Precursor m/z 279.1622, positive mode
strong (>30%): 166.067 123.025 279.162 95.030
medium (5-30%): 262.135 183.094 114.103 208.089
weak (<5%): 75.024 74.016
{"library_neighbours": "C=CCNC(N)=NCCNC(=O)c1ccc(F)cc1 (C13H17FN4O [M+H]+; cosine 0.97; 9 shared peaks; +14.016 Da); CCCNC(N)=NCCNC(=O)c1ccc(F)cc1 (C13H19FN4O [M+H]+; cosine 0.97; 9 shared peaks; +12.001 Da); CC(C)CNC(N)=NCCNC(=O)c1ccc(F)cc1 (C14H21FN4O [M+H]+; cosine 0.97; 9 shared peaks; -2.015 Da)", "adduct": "[M+H]+", "candidate_formulas": "C16H23ClN2 (-0.2 ppm), C13H26O4S (-0.9 ppm), C14H19FN4O (+2.3 ppm), C13H23FO5 (+7.1 ppm), C11H23FN4OS (-9.8 ppm); 15 CHNOPSFCl formulas within 10 ppm", "formula": "C14H19FN4O", "precursor_ion": "C14H20FN4O+", "smiles": "NC(=NCCNC(=O)c1ccc(F)cc1)NCC(=C)C", "name": "N-[2-({amino[(2-methylprop-2-en-1-yl)amino]methylidene}amino)ethyl]-4-fluorobenzamide", "instrument": "Bruker timsTOF Pro 2", "collision_energy": "20/40/60 eV combined", "ccs": "169.2"}
